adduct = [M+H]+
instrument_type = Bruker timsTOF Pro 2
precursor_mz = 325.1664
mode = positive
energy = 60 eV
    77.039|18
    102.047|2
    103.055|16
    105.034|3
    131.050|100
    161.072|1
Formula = C18H20N4O2
Smiles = NC(=O)c1cnn2c1CC(CNCc1cc3ccccc3o1)CC2
